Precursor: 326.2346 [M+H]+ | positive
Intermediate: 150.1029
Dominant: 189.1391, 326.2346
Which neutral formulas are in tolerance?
C16H28FN5O (-1.4 ppm), C19H27N5 (+2.1 ppm), C11H31N7O2S (+4.1 ppm), C13H29F2N5O2 (-4.9 ppm); 6 CHNOPSFCl formulas within 5 ppm
What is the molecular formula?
C19H27N5
Formula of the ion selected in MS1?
C19H28N5+
Candidate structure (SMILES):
Cc1ccccc1N1CCN(CCc2nnc3n2CCCC3)CC1
Name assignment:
Dapiprazole
Which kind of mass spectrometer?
Orbitrap ID-X
Energy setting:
NCE 20%
